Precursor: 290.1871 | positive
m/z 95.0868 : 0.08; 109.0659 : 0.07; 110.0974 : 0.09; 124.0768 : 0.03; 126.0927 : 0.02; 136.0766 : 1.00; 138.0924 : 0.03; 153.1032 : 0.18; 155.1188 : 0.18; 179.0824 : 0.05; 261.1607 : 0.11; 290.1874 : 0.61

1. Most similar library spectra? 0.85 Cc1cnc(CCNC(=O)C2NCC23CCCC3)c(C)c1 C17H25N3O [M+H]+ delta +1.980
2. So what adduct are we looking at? [M+H]+
3. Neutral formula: C16H23N3O2
4. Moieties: amide, methoxy, secondary amine, pyridine
5. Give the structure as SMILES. COc1cc(CCNC(=O)C2NCC23CCCC3)ccn1
6. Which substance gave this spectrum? N-[2-(2-methoxypyridin-4-yl)ethyl]-2-azaspiro[3.4]octane-1-carboxamide
7. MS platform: Bruker timsTOF Pro 2
8. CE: 20 eV
9. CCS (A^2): 168.7
